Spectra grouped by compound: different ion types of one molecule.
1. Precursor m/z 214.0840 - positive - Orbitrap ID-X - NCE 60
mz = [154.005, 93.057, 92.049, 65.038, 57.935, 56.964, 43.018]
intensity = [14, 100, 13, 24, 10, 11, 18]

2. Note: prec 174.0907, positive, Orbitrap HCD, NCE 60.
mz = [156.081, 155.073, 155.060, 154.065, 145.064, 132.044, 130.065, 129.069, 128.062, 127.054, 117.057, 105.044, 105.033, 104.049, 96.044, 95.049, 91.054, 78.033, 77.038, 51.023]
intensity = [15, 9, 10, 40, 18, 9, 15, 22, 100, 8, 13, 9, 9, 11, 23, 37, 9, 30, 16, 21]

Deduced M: 191.0948 from 214.0840 as [M+Na]+, 191.0940 from 174.0907 as [M+H-H2O]+.
Formula: C11H13NO2
Major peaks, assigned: from the [M+Na]+ precursor, 93.057 C6H7N+, 92.049 C6H6N+
Enter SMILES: O=C(O)c1ccccc1N1CCCC1
